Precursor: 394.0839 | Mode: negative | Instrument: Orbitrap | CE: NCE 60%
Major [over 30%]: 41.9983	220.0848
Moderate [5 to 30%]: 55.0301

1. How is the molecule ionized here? [M-H]-
2. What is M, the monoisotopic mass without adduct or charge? 395.0916
3. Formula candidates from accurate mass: C15H20ClF6NS (+0.7 ppm), C17H19Cl2N5O2 (-1.0 ppm), C12H19Cl2F4N5O (+2.3 ppm), C21H18NO5P (-2.7 ppm); 88 CHNOPSFCl formulas within 5 ppm
4. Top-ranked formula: C17H19Cl2N5O2
5. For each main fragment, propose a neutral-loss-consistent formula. 220.0848 C9H10N5O2-, 41.9983 CNO-
6. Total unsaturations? 10
7. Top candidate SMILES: O=C(c1cc(Cl)ccc1Cl)N1CCCC1C(=O)NCc1nnc(C)n1C
